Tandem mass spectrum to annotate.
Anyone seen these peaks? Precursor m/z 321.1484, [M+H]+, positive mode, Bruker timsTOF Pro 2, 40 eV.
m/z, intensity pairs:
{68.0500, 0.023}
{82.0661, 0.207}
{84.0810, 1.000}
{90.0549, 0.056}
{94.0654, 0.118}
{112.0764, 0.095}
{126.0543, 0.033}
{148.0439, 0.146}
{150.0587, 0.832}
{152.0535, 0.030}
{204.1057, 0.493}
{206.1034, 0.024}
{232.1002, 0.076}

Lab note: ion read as [M+H]+, so M = 321.1484 - 1.0073 = 320.1411 Da.
Neutral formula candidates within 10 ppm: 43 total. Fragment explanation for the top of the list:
C13H24N2O5S +1.7 ppm, 99%
C14H20N6OS -2.5 ppm, 98%
C15H21N4O2P +2.8 ppm, 98%
C14H17FN6O2 +4.4 ppm, 99%
Fragment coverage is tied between C13H24N2O5S and C14H17FN6O2; the assignment is C13H24N2O5S (+1.7 ppm, RDBE 3).
Fragment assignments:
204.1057 C9H18NO2S+, loss of C4H7NO3
150.0587 C5H12NO2S+, loss of C8H13NO3
148.0439 C5H10NO2S+, loss of C8H15NO3
112.0764 C6H10NO+, loss of C7H15NO4S
94.0654 C6H8N+, loss of C7H17NO5S
84.0810 C5H10N+, loss of C8H15NO5S; tetrahydropyridinium (piperidine type)
82.0661 C5H8N+, loss of C8H17NO5S
Interpreted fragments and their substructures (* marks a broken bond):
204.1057 *C1CCN(S(=O)(=O)CCCC)CC1
112.0764 *C(=O)C1CCN(*)CC1
84.0810 *C1CCN(*)CC1
82.0661 *C1CCN(*)CC1
The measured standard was 3-{[1-(butane-1-sulfonyl)piperidin-4-yl]formamido}propanoic acid (C13H24N2O5S), SMILES CCCCS(=O)(=O)N1CCC(C(=O)NCCC(=O)O)CC1.
